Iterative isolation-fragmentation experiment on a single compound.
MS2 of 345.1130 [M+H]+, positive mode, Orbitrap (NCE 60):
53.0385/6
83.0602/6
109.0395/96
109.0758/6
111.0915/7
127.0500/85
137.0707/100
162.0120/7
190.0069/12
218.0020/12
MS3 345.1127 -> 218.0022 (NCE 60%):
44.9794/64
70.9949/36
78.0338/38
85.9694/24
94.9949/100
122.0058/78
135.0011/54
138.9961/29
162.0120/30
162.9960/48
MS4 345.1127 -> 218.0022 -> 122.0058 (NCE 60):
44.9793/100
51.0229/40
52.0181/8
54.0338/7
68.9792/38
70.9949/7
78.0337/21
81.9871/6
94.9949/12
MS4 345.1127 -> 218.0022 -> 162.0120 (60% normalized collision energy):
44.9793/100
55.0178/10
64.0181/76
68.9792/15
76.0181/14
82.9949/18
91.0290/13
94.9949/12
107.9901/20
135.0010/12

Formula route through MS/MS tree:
C15H17N6O2S+ -(C6H13N3)-> C9H4N3O2S+ -(C2O2)-> C7H4N3S+
So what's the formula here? C15H16N6O2S
Structure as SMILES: Cc1cc(C(=O)Nc2nc(-c3c[nH]c(C(N)=O)c3)cs2)n(CC)n1
What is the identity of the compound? N-[4-(5-carbamoyl-1H-pyrrol-3-yl)-1,3-thiazol-2-yl]-1-ethyl-3-methyl-1H-pyrazole-5-carboxamide
